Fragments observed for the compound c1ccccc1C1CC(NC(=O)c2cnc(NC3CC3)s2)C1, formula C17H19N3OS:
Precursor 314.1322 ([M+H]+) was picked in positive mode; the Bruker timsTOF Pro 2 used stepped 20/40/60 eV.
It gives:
strong (>30%): 314.133
medium (5-30%): 210.070 141.048 100.010
weak (<5%): 184.055 167.028 128.017 126.997 125.018 114.038 113.017 101.017 100.022 91.055 86.006
